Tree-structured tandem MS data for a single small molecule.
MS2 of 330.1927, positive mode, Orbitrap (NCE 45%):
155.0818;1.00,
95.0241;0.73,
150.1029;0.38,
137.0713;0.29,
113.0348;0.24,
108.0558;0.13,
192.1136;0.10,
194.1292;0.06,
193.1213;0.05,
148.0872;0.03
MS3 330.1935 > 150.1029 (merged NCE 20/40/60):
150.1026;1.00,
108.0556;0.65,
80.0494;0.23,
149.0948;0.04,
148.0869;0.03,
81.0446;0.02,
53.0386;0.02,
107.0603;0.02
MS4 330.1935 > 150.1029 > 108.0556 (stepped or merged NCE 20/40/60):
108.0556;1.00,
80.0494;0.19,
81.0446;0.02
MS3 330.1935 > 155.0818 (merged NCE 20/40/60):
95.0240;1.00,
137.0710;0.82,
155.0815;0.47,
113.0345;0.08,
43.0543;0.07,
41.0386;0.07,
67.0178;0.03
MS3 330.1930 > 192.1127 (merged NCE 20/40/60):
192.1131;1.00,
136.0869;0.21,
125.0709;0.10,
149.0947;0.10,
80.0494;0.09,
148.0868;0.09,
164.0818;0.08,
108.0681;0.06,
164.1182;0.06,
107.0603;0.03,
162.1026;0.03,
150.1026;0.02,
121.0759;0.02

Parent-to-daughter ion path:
C17H24N5O2+ -(C9H12N2O2)-> C8H12N3+ -(C3H6)-> C5H6N3+
C17H24N5O2+ -(C7H10N2O)-> C10H14N3O+
So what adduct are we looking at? [M+H]+. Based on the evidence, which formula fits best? C17H23N5O2. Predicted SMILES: CC(C)n1ccc(C(=O)N(C)c2ccc(N3CCOCC3)nc2)n1.
